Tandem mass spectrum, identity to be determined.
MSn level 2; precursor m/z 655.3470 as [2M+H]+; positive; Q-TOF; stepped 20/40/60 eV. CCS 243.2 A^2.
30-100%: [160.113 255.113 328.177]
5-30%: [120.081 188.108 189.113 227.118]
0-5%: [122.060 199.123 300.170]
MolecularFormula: C17H21N5O2
Which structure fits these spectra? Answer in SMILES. Cc1ccc(N2CCCC(n3cc(C(=O)N(C)C)nn3)C2=O)cc1
